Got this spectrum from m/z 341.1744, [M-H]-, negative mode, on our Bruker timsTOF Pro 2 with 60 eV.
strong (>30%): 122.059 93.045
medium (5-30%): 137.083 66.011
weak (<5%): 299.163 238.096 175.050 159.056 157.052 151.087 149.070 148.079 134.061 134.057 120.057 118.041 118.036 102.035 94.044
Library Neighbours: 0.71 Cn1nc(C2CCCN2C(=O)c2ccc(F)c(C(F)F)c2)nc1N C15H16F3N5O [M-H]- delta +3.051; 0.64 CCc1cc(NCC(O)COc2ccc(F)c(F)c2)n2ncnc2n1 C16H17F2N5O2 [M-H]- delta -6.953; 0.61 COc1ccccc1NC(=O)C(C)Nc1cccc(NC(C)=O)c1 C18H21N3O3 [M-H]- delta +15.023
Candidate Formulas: C16H26F4O3 (-0.4 ppm), C14H31FN2O2S2 (+1.7 ppm), C19H28F2OS (-3.6 ppm), C17H22N6O2 (+3.7 ppm); 42 CHNOPSFCl formulas within 10 ppm
Formula: C17H22N6O2
Fragments: 137.083 C6H9N4-; 93.045 C5H5N2-; 66.011 C2N3-
Smiles: CC(=O)NCc1cccc(C(=O)N2CCCC2c2nc(N)n(C)n2)c1
Name: N-({3-[2-(5-amino-1-methyl-1H-1,2,4-triazol-3-yl)pyrrolidine-1-carbonyl]phenyl}methyl)acetamide
